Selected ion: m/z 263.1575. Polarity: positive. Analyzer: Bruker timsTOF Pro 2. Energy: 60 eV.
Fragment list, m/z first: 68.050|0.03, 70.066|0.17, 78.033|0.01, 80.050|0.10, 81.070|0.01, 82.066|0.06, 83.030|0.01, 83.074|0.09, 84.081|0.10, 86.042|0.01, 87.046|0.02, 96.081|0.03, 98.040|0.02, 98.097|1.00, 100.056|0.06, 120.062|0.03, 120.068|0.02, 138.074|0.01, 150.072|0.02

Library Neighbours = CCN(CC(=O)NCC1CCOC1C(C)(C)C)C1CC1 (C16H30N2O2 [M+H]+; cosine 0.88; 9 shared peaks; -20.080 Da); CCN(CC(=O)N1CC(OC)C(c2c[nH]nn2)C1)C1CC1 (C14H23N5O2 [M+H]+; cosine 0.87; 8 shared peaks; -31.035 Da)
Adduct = [M+H]+
Candidate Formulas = C14H24ClFO (+1.0 ppm), C12H20F2N2O2 (+3.6 ppm), C12H23FN2OS (-4.9 ppm); 8 CHNOPSFCl formulas within 10 ppm
Formula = C12H20F2N2O2
Groups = amide, alcohol, tertiary amine, pyrrolidine
Smiles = CCN(CC(=O)N1CC(F)(F)CC1CO)C1CC1
Name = 2-[cyclopropyl(ethyl)amino]-1-[4,4-difluoro-2-(hydroxymethyl)pyrrolidin-1-yl]ethan-1-one
